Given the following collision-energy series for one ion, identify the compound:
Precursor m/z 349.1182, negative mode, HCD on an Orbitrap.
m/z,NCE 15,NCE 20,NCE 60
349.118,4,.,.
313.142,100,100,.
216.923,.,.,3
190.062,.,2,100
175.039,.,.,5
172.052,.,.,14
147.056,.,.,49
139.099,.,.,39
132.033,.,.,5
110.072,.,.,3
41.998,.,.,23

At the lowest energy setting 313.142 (C15H17N6O2-) is the base peak; at the highest, 190.062 (C9H8N3O2-) is.
Question: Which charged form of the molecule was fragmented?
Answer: [M+Cl]-
Question: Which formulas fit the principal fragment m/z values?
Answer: 313.142 C15H17N6O2-; 190.062 C9H8N3O2-; 172.052 C9H6N3O-; 147.056 C8H7N2O-; 139.099 C6H11N4-; 41.998 CNO-
Question: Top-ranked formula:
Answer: C15H18N6O2
Question: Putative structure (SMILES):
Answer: CC(C)c1n[nH]c(CNC(=O)c2ccc3[nH]c(=O)n(C)c3c2)n1
